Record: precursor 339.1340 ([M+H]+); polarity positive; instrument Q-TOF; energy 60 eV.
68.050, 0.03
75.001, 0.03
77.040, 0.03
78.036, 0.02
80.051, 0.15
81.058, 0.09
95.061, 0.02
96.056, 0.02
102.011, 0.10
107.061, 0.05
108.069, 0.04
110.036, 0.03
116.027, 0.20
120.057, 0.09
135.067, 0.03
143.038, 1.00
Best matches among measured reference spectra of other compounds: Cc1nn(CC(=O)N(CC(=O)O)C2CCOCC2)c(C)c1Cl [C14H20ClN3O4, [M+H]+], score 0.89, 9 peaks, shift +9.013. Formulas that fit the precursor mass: C7H18F4N8OS (+2.0 ppm), C14H19ClN6O2 (+2.7 ppm), C8H21ClF2N6O4 (-4.0 ppm), C9H19ClF4N6O (+6.6 ppm), C10H23N6O3PS (-6.7 ppm); 74 CHNOPSFCl formulas within 10 ppm. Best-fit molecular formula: C14H19ClN6O2. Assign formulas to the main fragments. 143.038 C6H8ClN2+, 108.069 C6H8N2+, 81.058 C5H7N+, 80.051 C5H6N+. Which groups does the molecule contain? amide, methoxy, pyrrolidine, pyrazole, aryl chloride. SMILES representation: COC1CC(c2ncn[nH]2)N(C(=O)Cn2nc(C)c(Cl)c2C)C1.
